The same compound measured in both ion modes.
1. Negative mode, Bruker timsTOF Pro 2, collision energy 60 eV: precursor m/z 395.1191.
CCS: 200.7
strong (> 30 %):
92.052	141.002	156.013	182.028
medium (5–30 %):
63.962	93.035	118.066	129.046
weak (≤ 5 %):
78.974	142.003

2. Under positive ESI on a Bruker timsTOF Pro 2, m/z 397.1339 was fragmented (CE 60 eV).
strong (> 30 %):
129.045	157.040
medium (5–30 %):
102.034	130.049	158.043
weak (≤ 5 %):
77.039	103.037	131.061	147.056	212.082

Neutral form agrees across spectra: 396.1264 from 395.1191 as [M-H]-; 396.1266 from 397.1339 as [M+H]+.
Formula	C20H20N4O3S
Fragments	from the [M-H]- precursor, 182.028 C8H8NO2S-; 156.013 C6H6NO2S-; 141.002 C6H5O2S-; 129.046 C8H5N2-; 92.052 C6H6N-
Name	N-[1-(quinoxaline-6-carbonyl)piperidin-4-yl]benzenesulfonamide
Smiles	c1c(C(=O)N2CCC(NS(=O)(=O)c3ccccc3)CC2)ccc2nccnc12
